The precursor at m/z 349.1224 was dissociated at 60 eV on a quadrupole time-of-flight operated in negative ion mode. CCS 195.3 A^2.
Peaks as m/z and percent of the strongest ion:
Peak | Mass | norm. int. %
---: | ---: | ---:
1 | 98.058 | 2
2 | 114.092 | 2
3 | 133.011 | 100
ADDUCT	[M+HCOO]-
NEUTRAL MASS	304.1245
CANDIDATE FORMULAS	C16H20N2O2S (-1.2 ppm), C18H21ClO2 (+3.9 ppm), C12H20N2O7 (-9.4 ppm); 44 CHNOPSFCl formulas within 10 ppm
FORMULA	C16H20N2O2S
FRAGMENTS	133.011 C8H5S-
GROUPS	alcohol; urea; benzene ring; piperidine; thiophene
SMILES	c1(CNC(=O)N2CCCC(C)(O)C2)cc2ccccc2s1
